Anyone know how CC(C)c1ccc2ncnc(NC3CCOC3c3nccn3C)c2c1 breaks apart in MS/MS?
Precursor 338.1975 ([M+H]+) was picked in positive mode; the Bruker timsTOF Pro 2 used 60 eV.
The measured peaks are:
Ion m/z;rel_int
83.0614;61
95.0614;8
106.0532;5
109.0403;100
109.0768;11
118.0534;7
121.0767;13
123.0923;10
132.0689;5
133.0767;23
151.0877;52
156.0687;8
171.0931;15
172.0896;14
173.0962;7
188.1198;7
210.1032;8
222.1034;17
251.1290;6
304.1567;7
CCS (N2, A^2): 183.7
